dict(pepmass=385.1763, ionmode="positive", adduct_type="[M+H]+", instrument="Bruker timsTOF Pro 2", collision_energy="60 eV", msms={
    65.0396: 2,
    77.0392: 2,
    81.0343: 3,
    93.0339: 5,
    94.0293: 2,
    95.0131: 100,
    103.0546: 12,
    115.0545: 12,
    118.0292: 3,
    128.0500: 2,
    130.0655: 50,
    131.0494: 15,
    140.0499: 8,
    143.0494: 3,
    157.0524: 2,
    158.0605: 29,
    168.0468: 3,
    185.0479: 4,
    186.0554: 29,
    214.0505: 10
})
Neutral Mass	384.1685
Precursor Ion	C21H25N2O5+
Fragments	186.0554 C11H8NO2+; 130.0655 C9H8N+; 95.0131 C5H3O2+
Formula	C21H24N2O5
Rdbe	11
Groups	ester; amide; methoxy; benzene ring; pyrrolidine; furan
Smiles	COC(=O)C1CCN(C(=O)c2cccc(NC(=O)c3ccco3)c2)C1C(C)C
Name	methyl (2S,3S)-1-[3-(furan-2-amido)benzoyl]-2-(propan-2-yl)pyrrolidine-3-carboxylate
